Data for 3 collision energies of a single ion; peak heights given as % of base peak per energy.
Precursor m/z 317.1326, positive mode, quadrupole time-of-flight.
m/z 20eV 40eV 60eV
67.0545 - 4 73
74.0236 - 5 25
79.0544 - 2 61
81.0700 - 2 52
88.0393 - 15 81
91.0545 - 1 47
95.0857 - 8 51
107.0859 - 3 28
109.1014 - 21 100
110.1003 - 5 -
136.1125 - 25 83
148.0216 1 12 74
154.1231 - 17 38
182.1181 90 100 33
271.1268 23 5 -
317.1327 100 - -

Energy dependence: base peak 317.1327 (C17H21N2O2S+) at low CE -> 109.1014 (C8H13+) at high CE.
Fragmented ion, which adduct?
[M+H]+
Identify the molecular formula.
C17H20N2O2S
What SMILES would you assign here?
OC(=O)C1CC2CCCCC2N1Cc1nc2ccccc2s1
